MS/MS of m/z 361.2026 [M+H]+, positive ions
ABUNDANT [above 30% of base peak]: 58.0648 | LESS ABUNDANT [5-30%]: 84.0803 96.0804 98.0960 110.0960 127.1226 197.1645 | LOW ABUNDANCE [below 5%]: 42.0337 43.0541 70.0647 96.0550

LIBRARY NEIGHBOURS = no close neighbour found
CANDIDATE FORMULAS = C22H32S2 (+2.2 ppm), C19H25FN4O2 (-2.3 ppm), C14H28N6O3S (+2.7 ppm), C12H30F2N6S2 (+3.3 ppm), C13H30ClFN4O4 (+3.8 ppm); 27 CHNOPSFCl formulas within 5 ppm
FORMULA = C19H25FN4O2
FRAGMENTS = 197.1645 C11H21N2O+; 127.1226 C7H15N2+; 110.0960 C7H12N+; 98.0960 C6H12N+; 96.0804 C6H10N+; 84.0803 C5H10N+; 58.0648 C3H8N+
SMILES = CC(C)C(=O)NCC1CCCN(Cc2nc(-c3ccc(F)cc3)no2)C1
INSTRUMENT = Orbitrap ID-X
COLLISION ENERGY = NCE 60%
